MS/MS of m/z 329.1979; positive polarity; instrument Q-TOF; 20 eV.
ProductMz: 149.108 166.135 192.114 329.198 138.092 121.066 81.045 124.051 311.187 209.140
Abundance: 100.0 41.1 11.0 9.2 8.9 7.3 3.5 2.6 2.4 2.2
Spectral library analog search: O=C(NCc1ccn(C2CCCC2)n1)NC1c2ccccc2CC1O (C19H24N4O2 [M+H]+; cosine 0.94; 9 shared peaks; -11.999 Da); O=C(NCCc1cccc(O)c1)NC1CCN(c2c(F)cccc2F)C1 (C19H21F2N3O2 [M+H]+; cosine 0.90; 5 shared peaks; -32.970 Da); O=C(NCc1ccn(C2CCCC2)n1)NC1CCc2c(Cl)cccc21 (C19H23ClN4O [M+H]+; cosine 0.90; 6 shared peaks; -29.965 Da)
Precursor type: [M+H]+
Mass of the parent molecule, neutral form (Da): 328.1899
Elemental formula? C18H24N4O2
Formula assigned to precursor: C18H25N4O2+
What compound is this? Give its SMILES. O=C(NCc1ccn(C2CCCC2)n1)NC(CO)c1ccccc1
Identity: 3-[(1-cyclopentyl-1H-pyrazol-3-yl)methyl]-1-[(1S)-2-hydroxy-1-phenylethyl]urea
